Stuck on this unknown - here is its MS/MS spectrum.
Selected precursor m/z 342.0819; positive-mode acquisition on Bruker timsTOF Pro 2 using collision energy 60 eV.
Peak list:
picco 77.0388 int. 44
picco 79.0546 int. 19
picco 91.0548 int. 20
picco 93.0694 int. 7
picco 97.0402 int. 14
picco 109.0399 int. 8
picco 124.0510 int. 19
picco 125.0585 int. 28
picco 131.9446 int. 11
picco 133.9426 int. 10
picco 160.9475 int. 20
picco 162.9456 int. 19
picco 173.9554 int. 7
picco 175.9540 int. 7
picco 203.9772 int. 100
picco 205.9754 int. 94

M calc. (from [M+H]+): 342.0819 - 1.0073 = 341.0746 Da
The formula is C14H20BrN3O2 (+2.2 ppm, RDBE 6).
Reading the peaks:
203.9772 C5H7BrN3O+, loss of C9H14O
124.0510 C5H6N3O+, loss of C9H15BrO
109.0399 C5H5N2O+, loss of C9H16BrNO
93.0694 C7H9+, loss of C7H12BrN3O2
91.0548 C7H7+, loss of C7H14BrN3O2
79.0546 C6H7+, loss of C8H14BrN3O2
77.0388 C6H5+, loss of C8H16BrN3O2
Fragments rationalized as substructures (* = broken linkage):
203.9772 *Nc1cnn(C)c(=O)c1Br
124.0510 *Nc1cnn(C)c(=O)c1*
109.0399 *c1cnn(C)c(=O)c1*
93.0694 *C1(*)CC2(CCC2)C1
The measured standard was 4-bromo-5-({[2-(hydroxymethyl)spiro[3.3]heptan-2-yl]methyl}amino)-2-methyl-2,3-dihydropyridazin-3-one (C14H20BrN3O2), SMILES Cn1ncc(NCC2(CO)CC3(CCC3)C2)c(Br)c1=O.
